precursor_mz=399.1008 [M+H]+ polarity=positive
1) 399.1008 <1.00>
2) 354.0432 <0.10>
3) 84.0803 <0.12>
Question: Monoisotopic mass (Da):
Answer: 398.0946
Question: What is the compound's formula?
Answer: C15H21F3N2O3S2
Question: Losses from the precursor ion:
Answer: C2H7N (dimethylamine or ethylamine) to 354.0432
Question: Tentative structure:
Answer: CN(C)CC1CSCCCN1S(=O)(=O)c1ccc(OC(F)(F)F)cc1
Question: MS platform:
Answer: Orbitrap ID-X
Question: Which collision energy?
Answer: NCE 20%
